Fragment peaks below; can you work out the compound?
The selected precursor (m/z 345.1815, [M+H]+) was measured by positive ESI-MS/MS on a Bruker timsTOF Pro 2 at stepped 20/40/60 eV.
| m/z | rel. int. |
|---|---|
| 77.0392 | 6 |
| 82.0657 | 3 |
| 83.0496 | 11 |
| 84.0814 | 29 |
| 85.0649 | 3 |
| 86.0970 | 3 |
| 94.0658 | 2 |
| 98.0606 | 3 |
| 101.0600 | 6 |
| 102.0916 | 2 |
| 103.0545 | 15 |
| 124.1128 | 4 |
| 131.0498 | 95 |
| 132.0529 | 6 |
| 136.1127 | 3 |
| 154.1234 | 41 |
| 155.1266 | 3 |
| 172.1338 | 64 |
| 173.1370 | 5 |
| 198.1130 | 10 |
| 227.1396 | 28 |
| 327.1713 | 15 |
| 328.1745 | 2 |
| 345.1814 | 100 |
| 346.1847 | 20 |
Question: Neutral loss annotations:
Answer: H2O (water) to 327.1713
Question: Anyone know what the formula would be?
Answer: C19H24N2O4
Question: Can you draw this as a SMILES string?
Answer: CC1(C)CN(C(=O)NCc2coc3ccccc23)CC2(CCOC2)O1
